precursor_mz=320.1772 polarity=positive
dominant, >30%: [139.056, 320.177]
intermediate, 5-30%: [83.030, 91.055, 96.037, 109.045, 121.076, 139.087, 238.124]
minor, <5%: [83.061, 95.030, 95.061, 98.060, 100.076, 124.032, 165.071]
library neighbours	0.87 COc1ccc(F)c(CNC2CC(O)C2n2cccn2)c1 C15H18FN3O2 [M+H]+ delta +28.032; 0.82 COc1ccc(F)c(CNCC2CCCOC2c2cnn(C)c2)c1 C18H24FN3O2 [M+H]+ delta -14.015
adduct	[M+H]+
candidate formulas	C17H22FN3O2 (+1.0 ppm), C19H26ClNO (-1.2 ppm), C12H25F4N3S (-1.9 ppm); 21 CHNOPSFCl formulas within 10 ppm
formula	C17H22FN3O2
precursor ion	C17H23FN3O2+
fragments	238.124 C13H17FNO2+, 139.056 C8H8FO+, 121.076 C7H9N2+, 109.045 C7H6F+, 96.037 C6H5F+, 91.055 C7H7+, 83.030 C5H4F+
groups	methoxy, tertiary amine, benzene ring, morpholine, pyrazole, aryl fluoride
smiles	COc1cc(F)cc(CN2CCOC(Cn3cc(C)cn3)C2)c1
instrument	Bruker timsTOF Pro 2
collision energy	20/40/60 eV combined
ccs	172.5
